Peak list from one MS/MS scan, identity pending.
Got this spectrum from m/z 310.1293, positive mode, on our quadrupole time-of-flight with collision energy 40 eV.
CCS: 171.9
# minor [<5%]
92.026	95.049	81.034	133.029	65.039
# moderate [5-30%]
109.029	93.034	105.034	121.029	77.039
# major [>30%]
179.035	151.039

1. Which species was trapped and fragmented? [M+H]+
2. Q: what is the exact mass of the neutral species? 309.1212
3. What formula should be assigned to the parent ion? C15H20NO6+
4. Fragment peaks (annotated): 179.035 C9H7O4+, 151.039 C8H7O3+, 121.029 C7H5O2+, 109.029 C6H5O2+, 105.034 C7H5O+, 93.034 C6H5O+, 92.026 C6H4O+, 77.039 C6H5+
5. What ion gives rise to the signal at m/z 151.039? C8H7O3+
6. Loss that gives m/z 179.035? C6H13NO2
7. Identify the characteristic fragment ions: 105.034 = benzoyl, 77.039 = phenyl
8. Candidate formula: C15H19NO6
9. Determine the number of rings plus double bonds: 7
10. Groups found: carboxylic acid, amide, methoxy, benzene ring, pyrrolidine
11. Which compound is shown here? 2-{3-[(3R,4S)-3,4-dimethoxypyrrolidine-1-carbonyl]phenoxy}acetic acid
12. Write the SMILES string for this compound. COC1CN(C(=O)c2cccc(OCC(=O)O)c2)CC1OC
